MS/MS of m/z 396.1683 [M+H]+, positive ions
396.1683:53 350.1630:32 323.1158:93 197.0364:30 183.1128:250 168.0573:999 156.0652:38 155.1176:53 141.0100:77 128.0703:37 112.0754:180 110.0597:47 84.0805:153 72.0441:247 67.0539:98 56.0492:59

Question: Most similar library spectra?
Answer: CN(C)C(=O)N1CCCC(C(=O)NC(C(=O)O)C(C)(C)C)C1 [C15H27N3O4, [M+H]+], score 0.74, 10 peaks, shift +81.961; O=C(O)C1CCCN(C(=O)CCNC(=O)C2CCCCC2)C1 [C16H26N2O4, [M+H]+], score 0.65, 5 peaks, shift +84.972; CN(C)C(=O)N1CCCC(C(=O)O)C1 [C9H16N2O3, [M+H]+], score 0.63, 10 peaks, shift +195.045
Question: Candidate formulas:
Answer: C19H26ClN3O4 (-0.4 ppm), C10H19F6N9O (-1.7 ppm), C15H27FN3O6P (-2.9 ppm), C12H23ClFN9O3 (+3.5 ppm); 51 CHNOPSFCl formulas within 5 ppm
Question: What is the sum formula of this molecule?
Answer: C19H26ClN3O4
Question: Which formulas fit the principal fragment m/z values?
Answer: 183.1128 C9H15N2O2+, 168.0573 C9H11ClN+, 72.0441 C3H6NO+
Question: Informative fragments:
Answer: 84.0805 = tetrahydropyridinium (piperidine type)
Question: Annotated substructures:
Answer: carboxylic acid; amide; urea; benzene ring; piperidine; aryl chloride
Question: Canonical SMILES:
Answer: CCC(NC(=O)C1CCN(C(=O)N(C)C)CC1)(C(=O)O)c1ccc(Cl)cc1
Question: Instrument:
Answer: Orbitrap ID-X
Question: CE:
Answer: stepped or merged NCE 20/30/60
